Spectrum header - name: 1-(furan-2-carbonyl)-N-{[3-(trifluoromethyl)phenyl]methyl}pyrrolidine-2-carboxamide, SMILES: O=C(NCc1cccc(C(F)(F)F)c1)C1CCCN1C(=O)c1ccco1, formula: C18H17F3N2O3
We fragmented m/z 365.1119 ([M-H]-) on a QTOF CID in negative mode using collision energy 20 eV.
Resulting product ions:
major (above 30% of base peak):
269.054 [C12H8F3N2O2-] 297.085 [C14H12F3N2O2-] 365.112 [C18H16F3N2O3-]
moderate (5-30%):
164.071 [C9H10NO2-]
minor (below 5%):
164.075 192.065 200.032
Ion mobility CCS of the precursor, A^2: 182.6
